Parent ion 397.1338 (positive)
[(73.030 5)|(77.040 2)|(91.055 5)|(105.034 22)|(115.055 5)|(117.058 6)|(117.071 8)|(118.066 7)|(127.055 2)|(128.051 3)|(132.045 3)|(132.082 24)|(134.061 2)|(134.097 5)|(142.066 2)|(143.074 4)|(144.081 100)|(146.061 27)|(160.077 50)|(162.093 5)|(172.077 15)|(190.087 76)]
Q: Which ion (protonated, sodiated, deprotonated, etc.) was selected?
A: [M+H]+
Q: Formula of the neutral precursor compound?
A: C20H20N4O3S
Q: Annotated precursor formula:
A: C20H21N4O3S+
Q: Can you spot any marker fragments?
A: 105.034 = benzoyl
Q: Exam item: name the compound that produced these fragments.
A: N-[3-(3-methoxyphenyl)-1,2,4-thiadiazol-5-yl]-2-(morpholin-4-yl)benzamide
Q: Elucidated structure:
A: c1cc(OC)cc(-c2nsc(NC(=O)c3ccccc3N3CCOCC3)n2)c1
Q: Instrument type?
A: Bruker timsTOF Pro 2
Q: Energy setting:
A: 40 eV
Q: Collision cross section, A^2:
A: 198.6
